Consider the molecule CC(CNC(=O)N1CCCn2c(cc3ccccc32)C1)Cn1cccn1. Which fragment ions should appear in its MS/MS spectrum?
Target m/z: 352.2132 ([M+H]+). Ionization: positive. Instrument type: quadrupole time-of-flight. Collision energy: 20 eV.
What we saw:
123.0924 37
144.0816 183
166.0982 999
170.0972 28
187.1234 827
284.1763 46
352.2137 304
Ion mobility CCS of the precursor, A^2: 181.3
